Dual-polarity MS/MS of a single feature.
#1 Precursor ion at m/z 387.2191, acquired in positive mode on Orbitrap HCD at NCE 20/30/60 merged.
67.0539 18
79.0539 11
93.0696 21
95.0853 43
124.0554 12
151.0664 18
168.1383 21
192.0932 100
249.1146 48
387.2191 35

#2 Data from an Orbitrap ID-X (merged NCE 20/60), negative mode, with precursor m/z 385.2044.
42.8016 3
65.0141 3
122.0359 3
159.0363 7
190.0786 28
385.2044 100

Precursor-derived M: 386.2118 from 387.2191 as [M+H]+, 386.2117 from 385.2044 as [M-H]-.
Formula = C21H27FN4O2
Fragments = from the [M-H]- precursor, 190.0786 C10H9FN3-, 159.0363 C9H4FN2-
Smiles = Cc1cc(NC(=O)CNC2CCCC23CCOCC3)n(-c2ccc(F)cc2)n1
